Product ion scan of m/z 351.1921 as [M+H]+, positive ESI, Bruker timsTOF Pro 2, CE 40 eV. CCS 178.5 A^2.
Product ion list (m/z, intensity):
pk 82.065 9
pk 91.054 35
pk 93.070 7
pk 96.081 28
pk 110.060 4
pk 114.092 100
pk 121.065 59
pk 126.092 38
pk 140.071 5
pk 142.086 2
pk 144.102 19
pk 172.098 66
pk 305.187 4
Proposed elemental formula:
C18H26N2O5
Which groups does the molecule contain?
carboxylic acid; amide; methoxy; tertiary amine; benzene ring; pyrrolidine
Exam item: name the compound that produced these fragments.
2-(methoxymethyl)-1-({[(2-methoxyphenyl)methyl](methyl)carbamoyl}methyl)pyrrolidine-2-carboxylic acid
Proposed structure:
COCC1(C(=O)O)CCCN1CC(=O)N(C)Cc1ccccc1OC
